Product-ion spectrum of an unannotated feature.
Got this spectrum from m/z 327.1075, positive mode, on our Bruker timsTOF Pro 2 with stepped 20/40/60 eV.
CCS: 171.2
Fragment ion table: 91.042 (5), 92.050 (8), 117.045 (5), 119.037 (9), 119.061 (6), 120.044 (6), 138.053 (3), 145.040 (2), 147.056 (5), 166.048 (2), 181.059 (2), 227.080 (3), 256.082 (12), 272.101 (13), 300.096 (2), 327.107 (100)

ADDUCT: [M+H]+
FORMULA: C14H13F3N4O2
SMILES: NC(=O)C1CN(C(=O)c2ccc3cncn3c2)CC1C(F)(F)F
NAME: (3S,4S)-1-{imidazo[1,5-a]pyridine-6-carbonyl}-4-(trifluoromethyl)pyrrolidine-3-carboxamide
